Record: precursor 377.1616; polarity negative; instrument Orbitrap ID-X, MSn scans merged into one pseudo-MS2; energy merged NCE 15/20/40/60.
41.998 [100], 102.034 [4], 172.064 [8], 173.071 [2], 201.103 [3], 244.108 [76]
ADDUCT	[M-H]-
FORMULA	C21H22N4O3
DIAGNOSTIC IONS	41.998 = cyanate
RDBE	13
GROUPS	amide; methoxy; nitrile; benzene ring; pyridine
NAME	Finerenone
SMILES	CCOc1ncc(C)c2c1C(c1ccc(C#N)cc1OC)C(C(N)=O)=C(C)N2
